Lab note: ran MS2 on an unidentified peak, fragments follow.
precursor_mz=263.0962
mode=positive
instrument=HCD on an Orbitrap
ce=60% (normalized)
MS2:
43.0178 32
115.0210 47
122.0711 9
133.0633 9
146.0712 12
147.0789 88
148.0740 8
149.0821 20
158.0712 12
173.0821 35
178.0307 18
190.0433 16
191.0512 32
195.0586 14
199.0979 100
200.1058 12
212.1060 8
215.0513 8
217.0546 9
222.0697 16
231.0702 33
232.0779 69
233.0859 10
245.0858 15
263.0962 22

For [M+H]+ the neutral molecule weighs 263.0962 - 1.0073 = 262.0889.
5 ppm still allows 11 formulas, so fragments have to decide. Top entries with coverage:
C6H13F3N4O4 +0.1 ppm, 38%
C12H14N4OS +0.3 ppm, 100%
C11H16ClFN2O2 +1.9 ppm, 43%
C10H16FN2O3P +2.5 ppm, 43%
C7H9F3N8 -5.0 ppm, 46%
Flag: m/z 232.0779 has no C7H9F3N8-derived formula; C12H14N4OS gives C11H12N4S+.
The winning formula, C12H14N4OS, shows a +0.3 ppm deviation and RDBE 8.
Assigned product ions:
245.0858 C12H13N4S+, loss of water (H2O)
232.0779 C11H12N4S+, loss of CH3O
231.0702 C11H11N4S+, loss of CH4O
200.1058 C11H12N4+, loss of CH3OS
199.0979 C11H11N4+, loss of CH4OS
178.0307 C7H6N4S+, loss of C5H9O
149.0821 C7H9N4+, loss of C5H6OS
115.0210 C5H7OS+, loss of C7H8N4
43.0178 C2H3O+, loss of C10H12N4S
Annotated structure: Thiochrome (C12H14N4OS), CC1=C(CCO)SC2=Nc3nc(C)ncc3CN21
So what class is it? Organoheterocyclic compounds > Diazines > Pyrimidines and pyrimidine derivatives
